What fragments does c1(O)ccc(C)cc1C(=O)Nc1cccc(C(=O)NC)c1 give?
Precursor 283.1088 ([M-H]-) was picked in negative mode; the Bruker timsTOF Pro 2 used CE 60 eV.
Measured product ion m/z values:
>30%: 92.051 | 5-30%: 107.050,149.072 | <5%: 106.042,105.033
Collision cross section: 171.6
